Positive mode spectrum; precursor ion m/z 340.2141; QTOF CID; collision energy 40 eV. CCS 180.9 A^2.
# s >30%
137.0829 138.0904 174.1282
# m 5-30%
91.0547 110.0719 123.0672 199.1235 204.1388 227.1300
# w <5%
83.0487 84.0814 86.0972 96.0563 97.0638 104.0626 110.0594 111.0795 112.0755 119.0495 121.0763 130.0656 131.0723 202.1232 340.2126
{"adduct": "[M+H]+", "formula": "C19H25N5O", "smiles": "Cc1nnc2n1CCN(C(C(=O)N1CCCCC1)c1ccccc1)C2"}
